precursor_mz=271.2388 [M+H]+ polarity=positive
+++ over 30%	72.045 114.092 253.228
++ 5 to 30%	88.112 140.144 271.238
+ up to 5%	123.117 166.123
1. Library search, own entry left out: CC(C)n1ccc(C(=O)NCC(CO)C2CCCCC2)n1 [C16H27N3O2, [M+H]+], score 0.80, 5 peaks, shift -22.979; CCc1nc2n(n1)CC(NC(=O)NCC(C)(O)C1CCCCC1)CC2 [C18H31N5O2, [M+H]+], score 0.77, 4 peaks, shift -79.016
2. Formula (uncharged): C15H30N2O2
3. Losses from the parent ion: H2O (water) to 253.228
4. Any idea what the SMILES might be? CCN(C(=O)NCCCC1CCCCC1O)C(C)C
5. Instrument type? Bruker timsTOF Pro 2
6. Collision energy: 20 eV
7. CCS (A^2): 169.5
